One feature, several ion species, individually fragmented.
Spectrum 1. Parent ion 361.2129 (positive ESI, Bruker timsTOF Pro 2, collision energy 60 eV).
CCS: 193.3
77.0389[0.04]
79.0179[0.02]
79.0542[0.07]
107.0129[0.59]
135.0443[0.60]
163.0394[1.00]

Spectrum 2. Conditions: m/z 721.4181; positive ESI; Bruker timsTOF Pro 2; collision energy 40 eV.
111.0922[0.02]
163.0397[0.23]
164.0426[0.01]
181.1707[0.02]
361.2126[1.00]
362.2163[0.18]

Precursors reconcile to 360.2056 from 361.2129 as [M+H]+; 360.2054 from 721.4181 as [2M+H]+.
What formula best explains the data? C20H28N2O4
Which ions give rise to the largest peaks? from the [2M+H]+ precursor, 361.2126 C20H29N2O4+; 163.0397 C9H7O3+
SMILES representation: CC(C)C(C)NC(=O)C1CCN(C(=O)c2ccc3c(c2)OCCO3)CC1
